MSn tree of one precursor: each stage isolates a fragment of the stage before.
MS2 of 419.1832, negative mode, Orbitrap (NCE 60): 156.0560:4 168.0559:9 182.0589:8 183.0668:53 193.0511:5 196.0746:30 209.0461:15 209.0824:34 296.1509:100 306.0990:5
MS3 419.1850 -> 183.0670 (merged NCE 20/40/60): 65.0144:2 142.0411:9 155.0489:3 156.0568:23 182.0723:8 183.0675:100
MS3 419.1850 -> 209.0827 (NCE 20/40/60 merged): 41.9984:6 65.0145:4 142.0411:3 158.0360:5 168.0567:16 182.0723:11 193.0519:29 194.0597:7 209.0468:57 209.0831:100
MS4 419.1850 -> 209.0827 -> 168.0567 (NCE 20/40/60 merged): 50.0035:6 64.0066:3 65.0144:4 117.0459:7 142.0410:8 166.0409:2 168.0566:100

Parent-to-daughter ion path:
C22H23N6O3- -(C12H16N2O3)-> C10H7N4-
C22H23N6O3- -(C10H14N2O3)-> C12H9N4- -(C2H3N)-> C10H6N3-
ADDUCT: [M-H]-
FORMULA: C22H24N6O3
SMILES: o1cccc1CNC(=O)c1c(N)n(CCN2CCOCC2)c2nc3ccccc3nc12
